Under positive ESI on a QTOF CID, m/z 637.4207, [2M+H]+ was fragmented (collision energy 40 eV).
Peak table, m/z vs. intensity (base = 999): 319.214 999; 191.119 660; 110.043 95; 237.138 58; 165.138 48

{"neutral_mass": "318.2056", "precursor_ion": "C34H53N8O4+", "fragments": "319.214 C17H27N4O2+, 191.119 C11H15N2O+, 165.138 C10H17N2+", "formula": "C17H26N4O2", "rdbe": "7", "groups": "amide, pyrrolidine, pyrazole", "name": "(3S,4S)-1-(1-cyclohexyl-5-methyl-1H-pyrazole-4-carbonyl)-4-methylpyrrolidine-3-carboxamide", "smiles": "Cc1c(C(=O)N2CC(C)C(C(N)=O)C2)cnn1C1CCCCC1"}
